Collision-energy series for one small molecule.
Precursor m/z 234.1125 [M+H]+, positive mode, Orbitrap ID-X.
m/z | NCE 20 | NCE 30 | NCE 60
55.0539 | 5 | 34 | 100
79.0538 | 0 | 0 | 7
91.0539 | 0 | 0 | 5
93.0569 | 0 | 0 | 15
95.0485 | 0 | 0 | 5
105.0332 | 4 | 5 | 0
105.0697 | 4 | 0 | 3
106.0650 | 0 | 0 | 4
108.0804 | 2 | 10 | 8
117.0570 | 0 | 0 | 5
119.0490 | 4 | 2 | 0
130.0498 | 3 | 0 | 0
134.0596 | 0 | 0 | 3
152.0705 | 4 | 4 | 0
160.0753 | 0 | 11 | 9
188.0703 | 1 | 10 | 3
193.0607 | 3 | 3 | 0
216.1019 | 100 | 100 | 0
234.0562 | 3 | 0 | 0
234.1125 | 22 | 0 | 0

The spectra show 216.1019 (C13H14NO2+) as the strongest signal at low energy, with 55.0539 (C4H7+) taking its place at high energy.
FORMULA: C13H15NO3
SMILES: Cc1ccc(C(=O)O)cc1NC(=O)C1CCC1
NAME: 3-[(cyclobutylcarbonyl)amino]-4-methylbenzoic acid
